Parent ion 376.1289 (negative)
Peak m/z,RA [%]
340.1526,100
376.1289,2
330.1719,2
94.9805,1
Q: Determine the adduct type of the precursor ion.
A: [M+Cl]-
Q: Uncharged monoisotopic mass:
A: 341.1600
Q: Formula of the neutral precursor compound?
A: C16H19N7O2
Q: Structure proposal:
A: Cn1c(N2CCC(Nc3ncnn4cccc34)C2)cc(=O)n(C)c1=O
Q: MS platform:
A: Orbitrap ID-X
Q: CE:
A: 15% (normalized)
